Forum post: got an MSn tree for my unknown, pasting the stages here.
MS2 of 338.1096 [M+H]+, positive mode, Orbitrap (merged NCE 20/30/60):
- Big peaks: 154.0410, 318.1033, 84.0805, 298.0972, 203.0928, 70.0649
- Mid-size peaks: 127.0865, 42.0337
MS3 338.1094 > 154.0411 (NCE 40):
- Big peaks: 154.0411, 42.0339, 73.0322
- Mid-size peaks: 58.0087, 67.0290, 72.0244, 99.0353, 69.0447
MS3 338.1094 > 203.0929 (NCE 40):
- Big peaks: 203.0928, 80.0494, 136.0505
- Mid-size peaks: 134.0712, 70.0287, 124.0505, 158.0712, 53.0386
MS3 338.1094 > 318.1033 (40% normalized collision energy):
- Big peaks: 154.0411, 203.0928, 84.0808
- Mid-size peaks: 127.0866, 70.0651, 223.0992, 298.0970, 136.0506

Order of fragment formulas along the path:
C11H18F2N5O3S+ -(C5H13FN2O2S)-> C6H5FN3O+
C11H18F2N5O3S+ -(CH7F2NO2S)-> C10H11N4O+
C11H18F2N5O3S+ -(FH)-> C11H17FN5O3S+
Q: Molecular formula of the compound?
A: C11H17F2N5O3S
Q: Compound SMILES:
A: CNS(=O)(=O)C1CCN(C(=O)Nc2cnn(C)c2C(F)F)C1
